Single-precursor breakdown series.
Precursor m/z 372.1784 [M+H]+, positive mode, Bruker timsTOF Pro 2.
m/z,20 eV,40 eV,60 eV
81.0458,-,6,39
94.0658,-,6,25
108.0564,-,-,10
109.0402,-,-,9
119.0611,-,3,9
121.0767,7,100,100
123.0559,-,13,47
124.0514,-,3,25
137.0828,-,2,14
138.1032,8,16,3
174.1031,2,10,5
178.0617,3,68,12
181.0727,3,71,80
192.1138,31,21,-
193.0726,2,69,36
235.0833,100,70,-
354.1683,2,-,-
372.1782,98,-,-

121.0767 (C7H9N2+) becomes the base peak at high energy, while 235.0833 (C10H11N4O3+) holds that role at low energy.
Top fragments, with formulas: 235.0833 C10H11N4O3+; 193.0726 C8H9N4O2+; 192.1138 C10H14N3O+; 181.0727 C7H9N4O2+; 178.0617 C8H8N3O2+; 174.1031 C10H12N3+; 138.1032 C7H12N3+; 137.0828 C6H9N4+. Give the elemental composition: C17H21N7O3. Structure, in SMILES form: Cn1c(=O)c2c(ncn2CCC(=O)N2CCCC2c2ccn[nH]2)n(C)c1=O.
